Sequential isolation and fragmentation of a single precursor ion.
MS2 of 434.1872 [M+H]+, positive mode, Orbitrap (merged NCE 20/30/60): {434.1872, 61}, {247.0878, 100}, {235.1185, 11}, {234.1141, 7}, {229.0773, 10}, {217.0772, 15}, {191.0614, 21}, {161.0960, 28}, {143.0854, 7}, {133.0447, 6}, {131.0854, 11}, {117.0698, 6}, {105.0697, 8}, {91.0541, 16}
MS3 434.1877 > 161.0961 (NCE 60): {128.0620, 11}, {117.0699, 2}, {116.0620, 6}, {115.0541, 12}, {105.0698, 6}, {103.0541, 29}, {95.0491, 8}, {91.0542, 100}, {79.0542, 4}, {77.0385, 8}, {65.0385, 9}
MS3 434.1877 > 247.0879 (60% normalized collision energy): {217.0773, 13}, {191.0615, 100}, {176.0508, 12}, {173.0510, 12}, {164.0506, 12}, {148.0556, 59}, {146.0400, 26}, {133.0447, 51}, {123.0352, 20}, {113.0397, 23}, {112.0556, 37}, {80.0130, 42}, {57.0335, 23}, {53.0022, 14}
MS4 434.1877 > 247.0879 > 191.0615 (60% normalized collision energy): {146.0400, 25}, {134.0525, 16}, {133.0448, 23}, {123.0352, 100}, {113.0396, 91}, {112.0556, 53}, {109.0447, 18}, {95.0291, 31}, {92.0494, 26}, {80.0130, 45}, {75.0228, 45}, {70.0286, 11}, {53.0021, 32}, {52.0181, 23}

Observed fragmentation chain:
C25H25FN3O3+ -(C14H12FN3O2)-> C11H13O+
Q: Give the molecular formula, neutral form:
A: C25H24FN3O3
Q: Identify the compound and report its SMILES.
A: O=C(N1CC(n2nc(-c3cccc(F)c3)ccc2=O)C1)C1(c2ccccc2)CCOCC1
